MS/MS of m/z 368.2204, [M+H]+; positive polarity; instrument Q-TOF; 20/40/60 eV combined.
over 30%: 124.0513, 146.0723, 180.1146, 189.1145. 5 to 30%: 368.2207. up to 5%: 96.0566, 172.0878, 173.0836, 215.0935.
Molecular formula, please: C19H25N7O
Which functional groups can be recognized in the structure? aniline nitrogen, nitrile, urea, pyridine, piperazine, pyrazole
SMILES: CCC(C)n1nc(NC(=O)N2CCN(c3ncccc3C#N)CC2)cc1C
